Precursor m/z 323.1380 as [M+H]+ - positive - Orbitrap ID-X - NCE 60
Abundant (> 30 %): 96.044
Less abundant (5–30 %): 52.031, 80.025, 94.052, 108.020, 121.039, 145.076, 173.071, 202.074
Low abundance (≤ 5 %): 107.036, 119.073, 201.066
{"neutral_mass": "322.1317", "candidate_formulas": "C14H18F4N2O2 (+0.9 ppm), C19H18N2O3 (-3.2 ppm), C9H19ClF4N6 (+3.5 ppm); 24 CHNOPSFCl formulas within 5 ppm", "formula": "C19H18N2O3", "fragments": "202.074 C11H10N2O2+, 108.020 C6H4O2+, 96.044 C5H6NO+", "smiles": "Cc1ccc(C)c(OCc2ccc(C(=O)Nc3ccncc3)o2)c1"}
